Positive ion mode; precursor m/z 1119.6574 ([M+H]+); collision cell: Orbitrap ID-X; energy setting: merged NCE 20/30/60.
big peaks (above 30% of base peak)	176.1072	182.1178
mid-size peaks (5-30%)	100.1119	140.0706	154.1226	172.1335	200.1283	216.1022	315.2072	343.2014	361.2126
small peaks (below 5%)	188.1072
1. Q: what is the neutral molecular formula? C60H90N6O14
2. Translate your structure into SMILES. CC(C)CC1C(=O)OC(Cc2ccc(N3CCOCC3)cc2)C(=O)N(C)C(CC(C)C)C(=O)OC(C)C(=O)N(C)C(CC(C)C)C(=O)OC(Cc2ccc(N3CCOCC3)cc2)C(=O)N(C)C(CC(C)C)C(=O)OC(C)C(=O)N1C
3. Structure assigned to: Emodepside
